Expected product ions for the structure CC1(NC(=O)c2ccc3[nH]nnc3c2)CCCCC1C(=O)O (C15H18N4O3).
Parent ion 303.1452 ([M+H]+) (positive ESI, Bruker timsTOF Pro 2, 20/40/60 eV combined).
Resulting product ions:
163.0619	100	C7H7N4O+
95.0859	54	C7H11+
123.0807	48	C8H11O+
146.0355	36	C7H4N3O+
118.0292	31
285.1351	31	C15H17N4O2+
90.0342	27
303.1453	25	C15H19N4O3+
92.0499	24	C6H6N+
164.0586	16
140.1071	10	C8H14NO+
161.0348	9
67.0544	7	C5H7+
258.1244	7
120.0558	6	C6H6N3+
65.0390	6	C5H5+
133.0401	3
97.1012	3	C7H13+
93.0703	3	C7H9+
135.0555	3
CCS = 172.3
